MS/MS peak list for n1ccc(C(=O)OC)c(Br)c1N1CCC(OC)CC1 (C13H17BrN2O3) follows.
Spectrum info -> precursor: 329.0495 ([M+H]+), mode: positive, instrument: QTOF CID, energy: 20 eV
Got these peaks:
242.977	100	C8H8BrN2O2+
268.993	6	C10H10BrN2O2+
297.024	83	C12H14BrN2O2+
329.050	61	C13H18BrN2O3+
